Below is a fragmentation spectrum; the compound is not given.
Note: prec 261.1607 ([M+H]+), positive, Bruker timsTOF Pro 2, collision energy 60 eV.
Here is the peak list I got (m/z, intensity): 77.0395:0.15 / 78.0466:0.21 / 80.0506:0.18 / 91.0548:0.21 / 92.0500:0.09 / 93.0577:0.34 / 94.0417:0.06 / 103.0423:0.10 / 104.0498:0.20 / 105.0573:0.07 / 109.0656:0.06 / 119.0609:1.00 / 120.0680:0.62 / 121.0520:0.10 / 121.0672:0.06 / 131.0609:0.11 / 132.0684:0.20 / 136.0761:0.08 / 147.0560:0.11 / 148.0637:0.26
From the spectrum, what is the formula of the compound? C15H20N2O2. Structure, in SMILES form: CCC(C)Cc1nc(Cc2cccc(OC)c2)no1.
